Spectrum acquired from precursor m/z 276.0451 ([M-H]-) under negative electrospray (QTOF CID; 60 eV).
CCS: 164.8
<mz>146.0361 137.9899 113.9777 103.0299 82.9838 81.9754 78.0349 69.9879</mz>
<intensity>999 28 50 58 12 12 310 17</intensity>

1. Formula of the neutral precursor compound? C12H11N3O3S
2. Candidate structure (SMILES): COC(=O)Cc1csc(NC(=O)c2ccncc2)n1
